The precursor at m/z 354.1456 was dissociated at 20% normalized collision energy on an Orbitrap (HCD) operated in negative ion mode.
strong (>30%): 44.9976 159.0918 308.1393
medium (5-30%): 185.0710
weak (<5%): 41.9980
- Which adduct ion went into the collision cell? [M+HCOO]-
- State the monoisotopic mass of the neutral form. 309.1477
- Formula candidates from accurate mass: C18H19N3O2 (-1.1 ppm), C9H21FN7O2P (-1.4 ppm), C10H21ClFN7O (-2.0 ppm), C13H19F4N3O (+3.1 ppm); 14 CHNOPSFCl formulas within 5 ppm
- Chemical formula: C18H19N3O2
- Can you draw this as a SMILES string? COc1ccccc1NC(=O)NCCc1c[nH]c2ccccc12
